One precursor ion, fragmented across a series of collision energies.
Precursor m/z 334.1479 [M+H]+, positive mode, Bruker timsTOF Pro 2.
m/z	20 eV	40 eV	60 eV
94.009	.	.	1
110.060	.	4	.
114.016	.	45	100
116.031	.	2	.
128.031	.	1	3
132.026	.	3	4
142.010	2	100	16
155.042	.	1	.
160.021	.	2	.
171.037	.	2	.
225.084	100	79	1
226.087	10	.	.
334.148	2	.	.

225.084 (C11H11F2N2O+) dominates at low energy and 114.016 (C5H2F2N+) at high energy.
Which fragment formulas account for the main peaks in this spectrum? 225.084 C11H11F2N2O+; 142.010 C6H2F2NO+; 114.016 C5H2F2N+
What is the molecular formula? C16H17F2N5O
Write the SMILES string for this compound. c1(F)cc(F)cnc1C(=O)N1CCCC1Cn1cc(C2CC2)nn1
